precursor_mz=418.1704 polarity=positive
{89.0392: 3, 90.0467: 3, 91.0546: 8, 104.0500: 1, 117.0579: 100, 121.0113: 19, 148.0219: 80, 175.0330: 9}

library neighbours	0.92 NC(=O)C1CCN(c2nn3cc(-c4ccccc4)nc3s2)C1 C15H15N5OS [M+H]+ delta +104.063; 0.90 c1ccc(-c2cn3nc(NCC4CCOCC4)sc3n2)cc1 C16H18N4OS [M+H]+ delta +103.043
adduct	[M+H]+
neutral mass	417.1623
candidate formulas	C18H27NO10 (-0.9 ppm), C23H23N5OS (+1.9 ppm), C17H26Cl2FN7 (+4.9 ppm), C15H30F2N3O4PS (-7.5 ppm), C17H28FN5O2S2 (-8.9 ppm); 129 CHNOPSFCl formulas within 10 ppm
formula	C23H23N5OS
fragments	117.0579 C8H7N+, 91.0546 C7H7+
diagnostic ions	91.0546 = benzyl/tropylium
smiles	O=C(NCc1ccccc1)C1CCN(c2nn3cc(-c4ccccc4)nc3s2)CC1
name	N-benzyl-1-{6-phenylimidazo[2,1-b][1,3,4]thiadiazol-2-yl}piperidine-4-carboxamide
instrument	Bruker timsTOF Pro 2
collision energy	60 eV
ccs	208.0
